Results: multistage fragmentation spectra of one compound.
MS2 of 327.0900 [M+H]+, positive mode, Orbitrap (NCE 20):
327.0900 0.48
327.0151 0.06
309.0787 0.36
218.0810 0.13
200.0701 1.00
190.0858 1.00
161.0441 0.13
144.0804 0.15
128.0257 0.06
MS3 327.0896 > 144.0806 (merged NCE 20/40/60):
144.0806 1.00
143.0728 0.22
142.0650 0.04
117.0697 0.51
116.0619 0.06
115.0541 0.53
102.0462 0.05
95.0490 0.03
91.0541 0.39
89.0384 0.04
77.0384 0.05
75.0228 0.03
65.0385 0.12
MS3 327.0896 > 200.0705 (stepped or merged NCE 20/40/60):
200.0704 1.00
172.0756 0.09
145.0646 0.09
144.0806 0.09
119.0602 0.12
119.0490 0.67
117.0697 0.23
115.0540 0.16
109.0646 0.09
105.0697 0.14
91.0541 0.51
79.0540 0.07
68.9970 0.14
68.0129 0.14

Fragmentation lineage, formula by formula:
C18H16ClN2O2+ -(C8H6ClNO2)-> C10H10N+
C18H16ClN2O2+ -(C6H6ClN)-> C12H10NO2+
Formula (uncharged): C18H15ClN2O2. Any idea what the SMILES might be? Cc1ccc(-c2cc(CC(=O)Nc3ccc(Cl)cc3)no2)cc1.
